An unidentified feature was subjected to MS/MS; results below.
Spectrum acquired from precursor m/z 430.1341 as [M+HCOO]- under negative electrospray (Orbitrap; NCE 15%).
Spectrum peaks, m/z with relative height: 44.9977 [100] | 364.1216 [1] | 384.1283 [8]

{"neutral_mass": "385.1357", "precursor_ion": "C22H22ClFN3O3-", "fragments": "384.1283 C21H20ClFN3O-", "neutral_losses": "CH2O2 (formic acid from the adduct) to 384.1283", "formula": "C21H21ClFN3O", "rdbe": "12", "groups": "amide; aniline nitrogen; nitrile; benzene ring; piperidine; aryl fluoride; aryl chloride", "smiles": "N#Cc1cc(Cl)ccc1N1CCC(C(=O)NCCc2ccccc2F)CC1"}
